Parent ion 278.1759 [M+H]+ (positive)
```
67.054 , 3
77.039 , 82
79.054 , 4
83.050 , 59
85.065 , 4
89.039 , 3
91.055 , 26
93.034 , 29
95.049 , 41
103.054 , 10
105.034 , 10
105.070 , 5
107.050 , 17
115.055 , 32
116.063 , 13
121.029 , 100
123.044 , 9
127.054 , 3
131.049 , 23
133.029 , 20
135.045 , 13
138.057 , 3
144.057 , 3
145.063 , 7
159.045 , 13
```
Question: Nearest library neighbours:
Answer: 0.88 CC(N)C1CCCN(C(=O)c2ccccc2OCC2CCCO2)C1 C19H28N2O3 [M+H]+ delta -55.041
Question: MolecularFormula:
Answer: C16H23NO3
Question: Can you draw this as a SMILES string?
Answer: C1(COc2ccccc2C(=O)NCC(C)C)CCCO1
Question: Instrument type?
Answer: Bruker timsTOF Pro 2
Question: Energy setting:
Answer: 60 eV
Question: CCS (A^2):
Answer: 167.2
